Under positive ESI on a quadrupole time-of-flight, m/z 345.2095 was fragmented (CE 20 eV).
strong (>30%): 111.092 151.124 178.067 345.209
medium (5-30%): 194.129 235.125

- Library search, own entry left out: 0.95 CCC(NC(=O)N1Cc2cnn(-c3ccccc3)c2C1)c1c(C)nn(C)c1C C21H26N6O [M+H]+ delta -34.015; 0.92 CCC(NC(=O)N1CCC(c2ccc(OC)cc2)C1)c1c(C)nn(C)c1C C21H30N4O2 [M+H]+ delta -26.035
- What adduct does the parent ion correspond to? [M+H]+
- Exact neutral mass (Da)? 344.2012
- Which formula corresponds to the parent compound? C19H25FN4O
- Fragment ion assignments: 194.129 C10H16N3O+, 178.067 C10H9FNO+, 111.092 C6H11N2+
- Suggested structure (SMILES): CCC(NC(=O)N1CCc2cc(F)ccc2C1)c1c(C)nn(C)c1C
